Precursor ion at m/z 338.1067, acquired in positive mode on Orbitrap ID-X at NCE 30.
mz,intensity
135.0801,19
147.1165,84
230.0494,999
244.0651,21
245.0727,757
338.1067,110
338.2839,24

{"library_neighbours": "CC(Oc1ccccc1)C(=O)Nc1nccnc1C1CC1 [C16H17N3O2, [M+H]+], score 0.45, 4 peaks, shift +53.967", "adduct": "[M+H]+", "neutral_mass": "337.0997", "candidate_formulas": "C9H16F5N5OS (-0.4 ppm), C17H15N5OS (-0.9 ppm), C11H18Cl2FN7 (+2.8 ppm); 34 CHNOPSFCl formulas within 5 ppm", "formula": "C17H15N5OS", "fragments": "230.0494 C10H8N5S+", "rdbe": "13", "groups": "benzene ring, pyridine", "smiles": "CCC(Oc1ccccc1)c1nn2c(-c3cccnc3)nnc2s1"}
